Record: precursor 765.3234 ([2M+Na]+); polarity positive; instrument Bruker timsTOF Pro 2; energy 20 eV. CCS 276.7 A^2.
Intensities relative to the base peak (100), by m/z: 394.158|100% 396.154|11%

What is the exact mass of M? 371.1667. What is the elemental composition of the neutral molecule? C20H25N3O2S.
